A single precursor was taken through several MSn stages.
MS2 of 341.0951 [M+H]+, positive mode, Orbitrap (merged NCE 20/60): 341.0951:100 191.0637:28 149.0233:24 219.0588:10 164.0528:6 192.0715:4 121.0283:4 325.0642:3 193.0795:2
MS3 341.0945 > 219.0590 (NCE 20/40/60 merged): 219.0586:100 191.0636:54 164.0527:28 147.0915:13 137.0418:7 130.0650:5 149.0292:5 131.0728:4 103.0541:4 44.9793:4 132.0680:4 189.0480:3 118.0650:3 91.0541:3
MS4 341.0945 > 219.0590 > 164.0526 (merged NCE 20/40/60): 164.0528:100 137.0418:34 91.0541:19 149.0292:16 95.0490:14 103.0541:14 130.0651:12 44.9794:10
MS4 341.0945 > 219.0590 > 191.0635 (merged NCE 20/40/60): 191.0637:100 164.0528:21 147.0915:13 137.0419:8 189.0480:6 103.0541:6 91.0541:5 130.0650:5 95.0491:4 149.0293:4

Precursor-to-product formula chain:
C18H17N2O3S+ -(C7H6O2)-> C11H11N2OS+ -(C2HNO)-> C9H10NS+
C18H17N2O3S+ -(C7H6O2)-> C11H11N2OS+ -(CO)-> C10H11N2S+
1. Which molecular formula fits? C18H16N2O3S
2. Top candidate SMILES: Cc1nc2sc(C(=O)c3ccc4c(c3)OCO4)c(N)c2c(C)c1C
